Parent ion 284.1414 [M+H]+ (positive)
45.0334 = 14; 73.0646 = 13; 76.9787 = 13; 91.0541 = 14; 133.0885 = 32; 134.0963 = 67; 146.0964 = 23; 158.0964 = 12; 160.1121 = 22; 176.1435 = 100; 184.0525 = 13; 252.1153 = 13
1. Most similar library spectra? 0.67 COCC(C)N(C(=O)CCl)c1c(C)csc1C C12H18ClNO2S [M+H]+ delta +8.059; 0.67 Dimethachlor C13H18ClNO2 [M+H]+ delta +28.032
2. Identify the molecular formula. C15H22ClNO2
3. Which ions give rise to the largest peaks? 176.1435 C12H18N+; 134.0963 C9H12N+; 133.0885 C9H11N+
4. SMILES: CCc1cccc(C)c1N(C(=O)CCl)C(C)COC
5. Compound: Metolachlor
6. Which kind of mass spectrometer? Orbitrap ID-X
7. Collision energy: NCE 60%
